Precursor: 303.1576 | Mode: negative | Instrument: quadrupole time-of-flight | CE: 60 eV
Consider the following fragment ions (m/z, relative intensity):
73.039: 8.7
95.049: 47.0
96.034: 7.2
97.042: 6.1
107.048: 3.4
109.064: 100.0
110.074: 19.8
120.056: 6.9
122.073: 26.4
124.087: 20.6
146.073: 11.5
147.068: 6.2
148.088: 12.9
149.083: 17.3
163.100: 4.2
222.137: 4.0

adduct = [M-H]-
neutral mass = 304.1648
precursor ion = C14H19N6O2-
fragments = 124.087 C6H10N3-; 122.073 C6H8N3-; 95.049 C6H7O-
formula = C14H20N6O2
smiles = CCc1nc2n(n1)CC(NCC(=O)Nc1cc(C)no1)CC2
